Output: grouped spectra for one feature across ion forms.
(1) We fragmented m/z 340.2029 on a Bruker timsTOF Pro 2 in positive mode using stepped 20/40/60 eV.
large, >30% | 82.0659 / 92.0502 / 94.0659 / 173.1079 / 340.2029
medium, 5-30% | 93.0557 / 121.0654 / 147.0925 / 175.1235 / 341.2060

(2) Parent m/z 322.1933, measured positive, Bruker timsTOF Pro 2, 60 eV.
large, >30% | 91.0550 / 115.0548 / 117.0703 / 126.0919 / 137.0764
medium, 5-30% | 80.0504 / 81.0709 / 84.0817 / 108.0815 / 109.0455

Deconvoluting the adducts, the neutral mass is 339.1956 from 340.2029 as [M+H]+, 339.1966 from 322.1933 as [M+H-H2O]+.
FORMULA	C20H25N3O2
FRAGMENTS	from the [M+H-H2O]+ precursor, 126.0919 C7H12NO+, 108.0815 C7H10N+, 91.0550 C7H7+, 84.0817 C5H10N+, 81.0709 C6H9+
SMILES	COC(C(=O)NC1CCN(Cc2cccnc2)CC1)c1ccccc1
NAME	(2R)-2-methoxy-2-phenyl-N-{1-[(pyridin-3-yl)methyl]piperidin-4-yl}acetamide
